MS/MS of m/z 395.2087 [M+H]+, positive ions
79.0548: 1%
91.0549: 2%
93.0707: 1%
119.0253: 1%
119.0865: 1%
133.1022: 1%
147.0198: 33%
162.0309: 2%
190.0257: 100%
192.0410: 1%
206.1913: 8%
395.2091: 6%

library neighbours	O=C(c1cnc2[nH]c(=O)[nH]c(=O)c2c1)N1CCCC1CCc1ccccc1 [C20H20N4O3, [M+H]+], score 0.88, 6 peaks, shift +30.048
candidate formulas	C22H26N4O3 (+2.4 ppm), C20H28F2N4S (+2.9 ppm), C16H27N8O2P (+5.0 ppm); 71 CHNOPSFCl formulas within 10 ppm
formula	C22H26N4O3
groups	amide; pyridine; piperidine; pyrimidine
name	6-({spiro[adamantane-2,4'-piperidin]-1'-yl}carbonyl)-1H,2H,3H,4H-pyrido[2,3-d]pyrimidine-2,4-dione
smiles	O=C(c1cnc2[nH]c(=O)[nH]c(=O)c2c1)N1CCC2(CC1)C1CC3CC(C1)CC2C3
instrument	Bruker timsTOF Pro 2
collision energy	60 eV
ccs	202.6
